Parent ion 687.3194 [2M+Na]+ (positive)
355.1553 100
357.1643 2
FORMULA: C17H21FN4O2
INSTRUMENT: Bruker timsTOF Pro 2
COLLISION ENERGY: 20/40/60 eV combined
CCS: 274.0
